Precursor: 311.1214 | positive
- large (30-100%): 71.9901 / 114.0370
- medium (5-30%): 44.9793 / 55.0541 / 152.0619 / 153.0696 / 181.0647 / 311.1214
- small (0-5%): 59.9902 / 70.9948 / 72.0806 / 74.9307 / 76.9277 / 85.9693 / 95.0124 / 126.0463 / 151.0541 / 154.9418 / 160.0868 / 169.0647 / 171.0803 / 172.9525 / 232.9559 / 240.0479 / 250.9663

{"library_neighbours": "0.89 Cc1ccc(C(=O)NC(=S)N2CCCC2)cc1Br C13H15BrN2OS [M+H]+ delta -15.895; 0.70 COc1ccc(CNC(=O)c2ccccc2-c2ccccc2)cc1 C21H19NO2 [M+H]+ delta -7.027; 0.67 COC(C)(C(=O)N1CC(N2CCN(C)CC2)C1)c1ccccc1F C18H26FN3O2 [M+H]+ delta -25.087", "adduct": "[M+H]+", "neutral_mass": "310.1140", "formula": "C18H18N2OS", "rdbe": "11", "smiles": "C1CCN(C(=S)NC(=O)c2ccc(-c3ccccc3)cc2)C1", "name": "N-(pyrrolidin-1-ylcarbonothioyl)biphenyl-4-carboxamide", "instrument": "Orbitrap ID-X, MSn scans merged into one pseudo-MS2", "collision_energy": "NCE 15/20/40/60 merged"}
